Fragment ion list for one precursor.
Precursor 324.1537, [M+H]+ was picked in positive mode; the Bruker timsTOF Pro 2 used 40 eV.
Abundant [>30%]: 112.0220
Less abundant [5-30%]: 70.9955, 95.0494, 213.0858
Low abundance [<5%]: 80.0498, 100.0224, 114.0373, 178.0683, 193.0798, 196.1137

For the [M+H]+ case the neutral comes to 324.1537 - 1.0073 = 323.1464 Da.
Formula: C16H22FN3OS, -1.0 ppm, RDBE 7 (one of 36 candidates at 10 ppm).
Subformula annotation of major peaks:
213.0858 C10H14FN2S+, loss of C6H9NO
193.0798 C10H13N2S+, loss of C6H10FNO
112.0220 C5H6NS+, loss of C11H17FN2O
95.0494 C6H7O+, loss of C10H16FN3S
Pieces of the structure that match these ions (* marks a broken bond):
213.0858 *CC1CC(F)CN1Cc1csc(C)n1
193.0798 *CC1CC(*)CN1Cc1csc(C)n1
112.0220 *Cc1csc(C)n1
95.0494 *C(=O)C1=CCCC1
The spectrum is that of N-{[(2S,4S)-4-fluoro-1-[(2-methyl-1,3-thiazol-4-yl)methyl]pyrrolidin-2-yl]methyl}cyclopent-1-ene-1-carboxamide, C16H22FN3OS, SMILES Cc1nc(CN2CC(F)CC2CNC(=O)C2=CCCC2)cs1.
